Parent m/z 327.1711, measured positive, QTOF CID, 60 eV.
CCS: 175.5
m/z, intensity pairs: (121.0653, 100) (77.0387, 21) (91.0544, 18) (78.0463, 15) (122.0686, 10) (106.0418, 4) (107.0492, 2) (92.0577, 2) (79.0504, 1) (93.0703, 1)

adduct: [M+H]+
formula: C19H22N2O3
diagnostic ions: 121.0653 = methoxybenzyl, 91.0544 = benzyl/tropylium, 77.0387 = phenyl
groups: methoxy, urea, benzene ring
smiles: COc1ccc(CN(C)C(=O)NCC2Cc3ccccc3O2)cc1
